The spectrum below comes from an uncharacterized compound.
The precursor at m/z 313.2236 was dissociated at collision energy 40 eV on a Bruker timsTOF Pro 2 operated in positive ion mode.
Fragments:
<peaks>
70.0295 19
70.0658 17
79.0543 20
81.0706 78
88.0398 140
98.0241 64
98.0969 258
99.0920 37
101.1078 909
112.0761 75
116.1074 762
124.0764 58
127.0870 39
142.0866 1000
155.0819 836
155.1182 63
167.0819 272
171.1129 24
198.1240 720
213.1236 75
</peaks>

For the [M+H]+ case the neutral comes to 313.2236 - 1.0073 = 312.2163 Da.
We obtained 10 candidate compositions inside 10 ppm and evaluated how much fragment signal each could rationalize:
C15H28N4O3 +0.6 ppm, 97%
C9H29N8O2P +3.9 ppm, 40%
C11H24N10O +9.2 ppm, 40%
Checked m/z 213.1236 again - fits C10H17N2O3+ under C15H28N4O3, nothing fits under C11H24N10O.
Scoring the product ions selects C15H28N4O3 (mass error +0.6 ppm, RDBE 4).
Assigned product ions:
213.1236 C10H17N2O3+, loss of C5H12N2
198.1240 C9H16N3O2+, loss of C6H13NO
167.0819 C8H11N2O2+, loss of C7H18N2O
155.0819 C7H11N2O2+, loss of C8H18N2O
142.0866 C7H12NO2+, loss of C8H17N3O
116.1074 C6H14NO+, loss of C9H15N3O2
101.1078 C5H13N2+, loss of C10H16N2O3
98.0969 C6H12N+, loss of C9H17N3O3
81.0706 C6H9+, loss of C9H20N4O3
Cleavage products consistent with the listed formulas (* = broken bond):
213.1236 *C(=O)CCNC(=O)N1CCCC(CO)C1
198.1240 *C(=O)NCCC(=O)N1CCN(C)CC1
155.0819 *NC(=O)N1CCCC(CO)C1
142.0866 *C(=O)N1CCCC(CO)C1
Result: 3-(hydroxymethyl)-N-[3-(4-methylpiperazin-1-yl)-3-oxopropyl]piperidine-1-carboxamide | C15H28N4O3 | CN1CCN(C(=O)CCNC(=O)N2CCCC(CO)C2)CC1
The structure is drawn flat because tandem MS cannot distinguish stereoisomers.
